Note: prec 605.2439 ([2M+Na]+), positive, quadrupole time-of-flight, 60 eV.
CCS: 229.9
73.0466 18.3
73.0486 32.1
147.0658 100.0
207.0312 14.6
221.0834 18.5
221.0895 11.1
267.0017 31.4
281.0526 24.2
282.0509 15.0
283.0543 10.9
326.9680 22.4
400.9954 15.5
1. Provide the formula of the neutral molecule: C16H18FNO3
2. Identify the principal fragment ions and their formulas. 73.0466 C4H6F+
3. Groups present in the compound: amide; alcohol; benzene ring; pyrrolidine; furan
4. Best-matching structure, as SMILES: C(O)C1CC(F)CN1C(=O)c1coc2ccc(CC)cc12
